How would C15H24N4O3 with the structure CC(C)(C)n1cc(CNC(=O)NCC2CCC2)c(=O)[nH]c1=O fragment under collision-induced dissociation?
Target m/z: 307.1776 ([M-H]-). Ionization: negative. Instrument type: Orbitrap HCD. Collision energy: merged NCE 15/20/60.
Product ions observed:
# Moderate (5-30%)
196.109 [C9H14N3O2-] 124.076 [C7H10NO-] 307.177 [C15H23N4O3-] 221.166
# Intense (above 30% of base peak)
264.172 41.998 [CNO-]
